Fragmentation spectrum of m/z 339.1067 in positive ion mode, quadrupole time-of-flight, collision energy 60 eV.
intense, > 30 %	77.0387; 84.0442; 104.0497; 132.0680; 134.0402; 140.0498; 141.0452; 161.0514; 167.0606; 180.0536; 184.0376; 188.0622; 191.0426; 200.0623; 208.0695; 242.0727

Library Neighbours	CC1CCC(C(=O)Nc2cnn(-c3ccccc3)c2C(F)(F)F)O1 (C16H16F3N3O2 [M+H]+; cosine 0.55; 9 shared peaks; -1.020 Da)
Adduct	[M+H]+
Candidate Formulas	C10H19N4O7P (+0.9 ppm), C15H13F3N4O2 (+1.1 ppm), C8H18F4N6S2 (+7.0 ppm); 88 CHNOPSFCl formulas within 10 ppm
Formula	C15H13F3N4O2
Groups	amide; lactam; benzene ring; pyrazole; trifluoromethyl
Smiles	O=C1CC(C(=O)Nc2cnn(-c3ccccc3)c2C(F)(F)F)CN1
